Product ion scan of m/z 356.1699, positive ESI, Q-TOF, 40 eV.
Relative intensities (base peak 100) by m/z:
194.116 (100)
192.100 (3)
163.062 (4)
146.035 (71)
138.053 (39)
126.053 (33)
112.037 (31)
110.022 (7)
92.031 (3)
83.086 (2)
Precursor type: [M+H]+
Which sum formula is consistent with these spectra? C16H20F3N5O
Compound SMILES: CC(NC(=O)c1cc2ncccn2n1)C1CCN(CC(F)(F)F)CC1
